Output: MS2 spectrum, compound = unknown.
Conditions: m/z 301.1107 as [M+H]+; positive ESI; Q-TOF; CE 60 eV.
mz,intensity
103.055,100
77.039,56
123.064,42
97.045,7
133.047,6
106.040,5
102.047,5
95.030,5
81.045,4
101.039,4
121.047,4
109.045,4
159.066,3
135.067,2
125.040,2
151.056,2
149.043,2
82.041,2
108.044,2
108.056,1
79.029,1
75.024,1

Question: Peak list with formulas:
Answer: 133.047 C9H6F+, 121.047 C8H6F+, 106.040 C5H4N3+, 103.055 C8H7+, 101.039 C8H5+, 97.045 C6H6F+, 95.030 C6H4F+, 81.045 C4H5N2+
Question: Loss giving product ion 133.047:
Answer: C6H8N4O2
Question: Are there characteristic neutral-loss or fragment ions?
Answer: 109.045 = fluorobenzyl
Question: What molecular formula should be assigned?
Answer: C15H13FN4O2
Question: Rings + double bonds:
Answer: 11
Question: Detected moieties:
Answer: amide; nitrile; benzene ring; pyrazole; aryl fluoride
Question: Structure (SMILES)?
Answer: Cc1n[nH]c(NC(=O)C2COc3ccc(F)cc3C2)c1C#N
